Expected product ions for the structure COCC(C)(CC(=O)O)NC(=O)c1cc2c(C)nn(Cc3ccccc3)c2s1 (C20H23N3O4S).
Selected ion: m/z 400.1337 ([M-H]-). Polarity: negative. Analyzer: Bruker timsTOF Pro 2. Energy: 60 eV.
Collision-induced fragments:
mz | RA | Annotation
----- | ----- | -----
94.9832 | 6 | 
135.0022 | 4 | C6H3N2S-
136.0098 | 100 | C6H4N2S-
227.0651 | 18 | C13H11N2S-
CCS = 209.0
